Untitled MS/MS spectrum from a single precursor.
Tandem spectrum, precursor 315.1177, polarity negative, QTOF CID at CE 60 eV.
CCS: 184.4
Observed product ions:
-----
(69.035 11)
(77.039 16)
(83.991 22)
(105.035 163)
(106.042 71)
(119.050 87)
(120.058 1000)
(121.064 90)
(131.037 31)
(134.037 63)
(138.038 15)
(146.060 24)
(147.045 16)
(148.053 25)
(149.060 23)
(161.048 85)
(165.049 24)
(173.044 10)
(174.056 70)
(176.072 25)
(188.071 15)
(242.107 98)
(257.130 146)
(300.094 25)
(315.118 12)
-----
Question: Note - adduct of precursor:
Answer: [M-H]-
Question: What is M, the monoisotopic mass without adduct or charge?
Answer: 316.1245
Question: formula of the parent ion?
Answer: C17H19N2O2S-
Question: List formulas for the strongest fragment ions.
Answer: 120.058 C8H8O-, 119.050 C8H7O-, 105.035 C7H5O-
Question: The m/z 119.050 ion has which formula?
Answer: C8H7O-
Question: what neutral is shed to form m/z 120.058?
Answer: C9H11N2OS
Question: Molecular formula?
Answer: C17H20N2O2S
Question: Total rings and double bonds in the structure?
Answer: 9
Question: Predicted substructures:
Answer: amide, phenol, benzene ring, piperidine, thiazole
Question: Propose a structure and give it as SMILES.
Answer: CCc1cc(C(=O)N2CCC(c3nccs3)CC2)ccc1O
Question: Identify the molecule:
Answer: 2-ethyl-4-[4-(1,3-thiazol-2-yl)piperidine-1-carbonyl]phenol
